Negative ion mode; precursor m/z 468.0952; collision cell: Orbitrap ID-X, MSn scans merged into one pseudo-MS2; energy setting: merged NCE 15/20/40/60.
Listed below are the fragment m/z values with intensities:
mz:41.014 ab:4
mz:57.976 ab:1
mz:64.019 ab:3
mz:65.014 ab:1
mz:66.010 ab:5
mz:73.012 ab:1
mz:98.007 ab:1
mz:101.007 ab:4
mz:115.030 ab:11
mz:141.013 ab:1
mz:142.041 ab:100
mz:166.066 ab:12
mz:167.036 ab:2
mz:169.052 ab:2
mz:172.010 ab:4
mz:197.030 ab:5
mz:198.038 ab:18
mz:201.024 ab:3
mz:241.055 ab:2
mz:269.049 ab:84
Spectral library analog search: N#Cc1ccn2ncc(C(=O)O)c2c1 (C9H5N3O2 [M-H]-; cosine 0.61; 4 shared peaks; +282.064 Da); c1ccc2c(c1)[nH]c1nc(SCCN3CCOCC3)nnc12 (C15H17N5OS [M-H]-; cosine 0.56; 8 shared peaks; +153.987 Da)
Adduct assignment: [M-H]-
Exact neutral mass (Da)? 469.1031
Formula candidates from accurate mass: C24H21ClFN3O2S (-0.5 ppm), C25H19N5OS2 (-1.3 ppm), C23H10F3N9 (+2.9 ppm); 173 CHNOPSFCl formulas within 5 ppm
Formula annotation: C25H19N5OS2
Formula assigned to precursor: C25H18N5OS2-
Formula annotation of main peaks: 269.049 C13H9N4OS-, 198.038 C12H8NS-, 166.066 C12H8N-
Groups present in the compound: amide, thioether, benzene ring, indole
Candidate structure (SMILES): CCC(Sc1nnc2c(n1)[nH]c1ccccc12)C(=O)N1c2ccccc2Sc2ccccc21
Any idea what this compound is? inauhzin
